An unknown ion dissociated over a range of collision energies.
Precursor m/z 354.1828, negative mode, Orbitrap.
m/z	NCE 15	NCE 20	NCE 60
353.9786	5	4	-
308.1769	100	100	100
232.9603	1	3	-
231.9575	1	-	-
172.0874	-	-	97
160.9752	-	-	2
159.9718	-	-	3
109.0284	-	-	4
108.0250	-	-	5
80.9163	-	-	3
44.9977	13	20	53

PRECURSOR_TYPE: [M+HCOO]-. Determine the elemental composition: C19H23N3O. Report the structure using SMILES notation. c12ccc(NC(=O)CC3CC4CCC3C4)cc1nc(C)c(C)n2.
